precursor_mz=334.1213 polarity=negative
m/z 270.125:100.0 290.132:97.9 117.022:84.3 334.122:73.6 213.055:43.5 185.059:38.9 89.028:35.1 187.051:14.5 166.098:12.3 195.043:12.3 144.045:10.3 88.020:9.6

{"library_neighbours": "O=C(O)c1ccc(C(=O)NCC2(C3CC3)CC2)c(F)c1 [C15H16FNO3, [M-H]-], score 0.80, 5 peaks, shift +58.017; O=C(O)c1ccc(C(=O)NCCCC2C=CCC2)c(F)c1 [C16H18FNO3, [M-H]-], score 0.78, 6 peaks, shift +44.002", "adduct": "[M-H]-", "neutral_mass": "335.1281", "candidate_formulas": "C16H18FN3O4 (+1.3 ppm), C17H14FN7 (-2.7 ppm), C12H25F3NO2PS (-3.0 ppm); 58 CHNOPSFCl formulas within 10 ppm", "formula": "C16H18FN3O4", "groups": "carboxylic acid, amide, benzene ring, aryl fluoride", "smiles": "c1(C(C)(C)C)noc(C(C)NC(=O)c2ccc(C(=O)O)cc2F)n1", "instrument": "Bruker timsTOF Pro 2", "collision_energy": "stepped 20/40/60 eV", "ccs": "194.3"}
